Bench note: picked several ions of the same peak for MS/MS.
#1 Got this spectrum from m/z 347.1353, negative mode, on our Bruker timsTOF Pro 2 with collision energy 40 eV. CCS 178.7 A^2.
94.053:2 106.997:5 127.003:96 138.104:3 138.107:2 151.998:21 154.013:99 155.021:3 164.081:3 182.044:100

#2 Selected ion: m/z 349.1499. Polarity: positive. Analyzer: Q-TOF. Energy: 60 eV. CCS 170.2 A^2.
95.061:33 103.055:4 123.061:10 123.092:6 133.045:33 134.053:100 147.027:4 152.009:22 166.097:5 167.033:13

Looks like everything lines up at 348.1426 from 347.1353 as [M-H]-; 348.1426 from 349.1499 as [M+H]+ neutral.
- Molecular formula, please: C17H21FN4OS
- What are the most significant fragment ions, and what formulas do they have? from the [M+H]+ precursor, 167.033 C9H8FS+, 152.009 C8H5FS+, 134.053 C9H7F+, 133.045 C9H6F+, 95.061 C5H7N2+
- Structure, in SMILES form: Cc1[nH]ncc1CCCNC(=O)NC1CCSc2c(F)cccc21
